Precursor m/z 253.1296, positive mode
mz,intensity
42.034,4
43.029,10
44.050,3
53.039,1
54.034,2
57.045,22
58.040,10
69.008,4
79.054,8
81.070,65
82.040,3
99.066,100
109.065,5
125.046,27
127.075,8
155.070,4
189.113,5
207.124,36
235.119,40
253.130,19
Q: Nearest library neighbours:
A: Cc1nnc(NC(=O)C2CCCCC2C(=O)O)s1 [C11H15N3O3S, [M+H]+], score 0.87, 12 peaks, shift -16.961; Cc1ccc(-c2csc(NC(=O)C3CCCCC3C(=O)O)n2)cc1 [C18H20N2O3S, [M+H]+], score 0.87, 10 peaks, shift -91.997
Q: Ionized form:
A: [M+H]+
Q: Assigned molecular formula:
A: C11H16N4O3
Q: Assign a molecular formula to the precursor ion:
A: C11H17N4O3+
Q: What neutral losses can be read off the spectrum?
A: H2O (water) to 235.119
Q: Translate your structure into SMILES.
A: Cc1nc(NC(=O)C2CCCC(C(=O)O)C2)n[nH]1
Q: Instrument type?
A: Orbitrap ID-X, MSn scans merged into one pseudo-MS2
Q: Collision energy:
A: stepped or merged NCE 20/30/40/60
